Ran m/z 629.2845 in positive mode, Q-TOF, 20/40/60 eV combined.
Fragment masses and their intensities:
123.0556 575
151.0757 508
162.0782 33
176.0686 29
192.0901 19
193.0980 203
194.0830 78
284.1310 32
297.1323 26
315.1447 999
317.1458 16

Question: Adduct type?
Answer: [2M+H]+
Question: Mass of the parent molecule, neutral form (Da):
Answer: 314.1379
Question: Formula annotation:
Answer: C16H18N4O3
Question: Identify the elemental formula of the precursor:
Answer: C32H37N8O6+
Question: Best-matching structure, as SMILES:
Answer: CCc1cc(-c2nc(Cc3ccc(OC)c(OC)c3)no2)n[nH]1
